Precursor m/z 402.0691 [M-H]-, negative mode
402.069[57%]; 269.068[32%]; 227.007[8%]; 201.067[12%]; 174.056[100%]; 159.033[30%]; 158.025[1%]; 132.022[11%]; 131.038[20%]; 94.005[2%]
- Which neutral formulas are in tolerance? C17H17N5O3S2 (-2.2 ppm), C23H15FNO3P (-2.4 ppm), C19H15ClFN3O4 (+7.1 ppm), C14H14N9O2PS (+8.7 ppm), C10H19FN5O7PS (+9.2 ppm); 204 CHNOPSFCl formulas within 10 ppm
- Give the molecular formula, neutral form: C17H17N5O3S2
- Functional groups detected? amide; methoxy; thioether; benzene ring
- Molecular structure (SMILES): CCCSc1nnc(NC(=O)c2nn(-c3ccc(OC)cc3)ccc2=O)s1
- Instrument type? Bruker timsTOF Pro 2
- Collision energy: 20/40/60 eV combined
- CCS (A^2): 210.0
